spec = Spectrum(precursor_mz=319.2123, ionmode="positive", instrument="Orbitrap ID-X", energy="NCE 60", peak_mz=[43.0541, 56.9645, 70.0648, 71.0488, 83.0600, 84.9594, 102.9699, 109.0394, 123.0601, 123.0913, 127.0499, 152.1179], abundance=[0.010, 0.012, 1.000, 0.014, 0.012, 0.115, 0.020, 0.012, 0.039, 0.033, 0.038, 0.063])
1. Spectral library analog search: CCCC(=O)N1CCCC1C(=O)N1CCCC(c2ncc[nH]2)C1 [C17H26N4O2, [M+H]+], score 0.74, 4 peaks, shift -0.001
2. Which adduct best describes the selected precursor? [M+H]+
3. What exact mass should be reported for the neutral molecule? 318.2056
4. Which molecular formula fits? C17H26N4O2
5. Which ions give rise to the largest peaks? 152.1179 C8H14N3+, 123.0913 C7H11N2+, 70.0648 C4H8N+
6. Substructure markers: 70.0648 = pyrrolinium (proline/pyrrolidine immonium)
7. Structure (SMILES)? CCCC(=O)N1CCCC1C(=O)N1CCC(c2nccn2C)C1
